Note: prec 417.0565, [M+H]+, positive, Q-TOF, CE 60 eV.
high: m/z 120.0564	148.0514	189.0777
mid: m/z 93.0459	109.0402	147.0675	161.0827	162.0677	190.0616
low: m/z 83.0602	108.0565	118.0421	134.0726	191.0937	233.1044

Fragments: 190.0616 C9H8N3O2+, 189.0777 C9H9N4O+, 162.0677 C8H8N3O+, 148.0514 C7H6N3O+, 120.0564 C6H6N3+
Formula: C18H17BrN4O3
Rdbe: 12
Smiles: Cc1oc(-c2cnn(C)c2)nc1C(=O)N1CCOc2ccc(Br)cc2C1
Name: 7-bromo-4-[5-methyl-2-(1-methyl-1H-pyrazol-4-yl)-1,3-oxazole-4-carbonyl]-2,3,4,5-tetrahydro-1,4-benzoxazepine
